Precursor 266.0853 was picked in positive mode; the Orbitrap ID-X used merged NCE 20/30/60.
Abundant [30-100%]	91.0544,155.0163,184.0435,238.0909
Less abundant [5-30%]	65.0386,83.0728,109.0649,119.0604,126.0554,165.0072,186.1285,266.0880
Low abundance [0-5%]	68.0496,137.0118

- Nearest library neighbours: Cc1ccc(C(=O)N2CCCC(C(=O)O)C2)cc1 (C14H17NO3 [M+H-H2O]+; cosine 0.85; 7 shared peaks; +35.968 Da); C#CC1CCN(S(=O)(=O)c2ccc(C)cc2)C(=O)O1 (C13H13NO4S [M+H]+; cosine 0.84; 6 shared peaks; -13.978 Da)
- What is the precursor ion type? [M+H-H2O]+
- Neutral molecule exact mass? 283.0878
- MolecularFormula: C13H17NO4S
- Major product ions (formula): 238.0909 C12H16NO2S+, 184.0435 C8H10NO2S+, 155.0163 C7H7O2S+, 126.0554 C6H8NO2+, 91.0544 C7H7+, 83.0728 C5H9N+, 68.0496 C4H6N+, 65.0386 C5H5+
- Which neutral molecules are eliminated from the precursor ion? CO (carbon monoxide) to 238.0909
- Substructures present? carboxylic acid, sulfonamide, benzene ring, piperidine
- Proposed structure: Cc1ccc(S(=O)(=O)N2CCCC(C(=O)O)C2)cc1
